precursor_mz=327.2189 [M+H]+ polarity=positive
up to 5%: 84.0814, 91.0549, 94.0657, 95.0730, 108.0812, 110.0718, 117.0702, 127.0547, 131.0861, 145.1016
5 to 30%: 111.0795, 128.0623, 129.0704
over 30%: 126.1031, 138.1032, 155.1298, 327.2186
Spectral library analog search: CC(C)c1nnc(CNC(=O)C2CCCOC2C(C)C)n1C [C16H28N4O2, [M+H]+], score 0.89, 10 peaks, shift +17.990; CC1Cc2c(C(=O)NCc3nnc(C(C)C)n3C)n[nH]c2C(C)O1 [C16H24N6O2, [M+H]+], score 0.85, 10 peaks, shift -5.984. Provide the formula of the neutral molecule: C19H26N4O. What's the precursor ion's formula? C19H27N4O+. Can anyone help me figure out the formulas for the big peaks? 155.1298 C7H15N4+; 138.1032 C7H12N3+; 126.1031 C6H12N3+. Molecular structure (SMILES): CC(C)c1nnc(CNC(=O)CC2CCc3ccccc3C2)n1C. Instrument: Bruker timsTOF Pro 2. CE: 20/40/60 eV combined. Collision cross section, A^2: 177.4.
